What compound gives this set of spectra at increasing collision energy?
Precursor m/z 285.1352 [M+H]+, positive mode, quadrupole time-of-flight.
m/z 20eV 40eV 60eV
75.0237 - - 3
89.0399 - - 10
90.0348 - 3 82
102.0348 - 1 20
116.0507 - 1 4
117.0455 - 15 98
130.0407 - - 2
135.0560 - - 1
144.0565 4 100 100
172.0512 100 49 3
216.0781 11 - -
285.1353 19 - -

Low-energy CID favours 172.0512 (C9H6N3O+), whereas high-energy CID favours 144.0565 (C8H6N3+).
{"formula": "C15H16N4O2", "smiles": "O=C(c1cccc(-c2ncn[nH]2)c1)N1CCOCC12CC2"}
